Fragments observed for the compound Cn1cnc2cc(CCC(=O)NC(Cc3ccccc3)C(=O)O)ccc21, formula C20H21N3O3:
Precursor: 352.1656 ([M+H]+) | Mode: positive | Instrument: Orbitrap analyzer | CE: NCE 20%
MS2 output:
145.076 104 C9H9N2+
187.087 216 C11H11N2O+
205.097 31
306.160 52 C19H20N3O+
352.166 999 C20H22N3O3+
